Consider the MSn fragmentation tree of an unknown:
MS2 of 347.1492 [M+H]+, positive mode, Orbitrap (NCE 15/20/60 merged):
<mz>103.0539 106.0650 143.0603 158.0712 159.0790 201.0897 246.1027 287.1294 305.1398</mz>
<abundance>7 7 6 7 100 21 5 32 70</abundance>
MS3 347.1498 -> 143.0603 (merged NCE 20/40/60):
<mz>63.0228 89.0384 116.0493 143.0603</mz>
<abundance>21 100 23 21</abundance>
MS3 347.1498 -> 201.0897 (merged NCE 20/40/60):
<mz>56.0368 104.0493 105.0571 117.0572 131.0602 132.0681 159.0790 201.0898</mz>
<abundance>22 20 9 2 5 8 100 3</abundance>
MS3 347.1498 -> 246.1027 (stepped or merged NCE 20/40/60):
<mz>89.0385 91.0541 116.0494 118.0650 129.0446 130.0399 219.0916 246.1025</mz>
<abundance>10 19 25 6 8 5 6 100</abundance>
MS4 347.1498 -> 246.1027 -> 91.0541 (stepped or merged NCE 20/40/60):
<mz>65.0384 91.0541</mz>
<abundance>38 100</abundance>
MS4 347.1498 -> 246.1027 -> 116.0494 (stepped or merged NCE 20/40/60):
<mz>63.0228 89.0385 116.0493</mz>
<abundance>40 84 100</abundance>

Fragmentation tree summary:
C20H19N4O2+ -(C11H12N2O2)-> C9H7N2+
C20H19N4O2+ -(C9H8NO)-> C11H11N3O+
C20H19N4O2+ -(C4H7NO2)-> C16H12N3+ -(C9H5N3)-> C7H7+
C20H19N4O2+ -(C4H7NO2)-> C16H12N3+ -(C8H6N2)-> C8H6N+
1. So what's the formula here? C20H18N4O2
2. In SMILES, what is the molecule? CC(=O)N1c2nc(-c3ccccc3)cn2N(C(C)=O)C1c1ccccc1
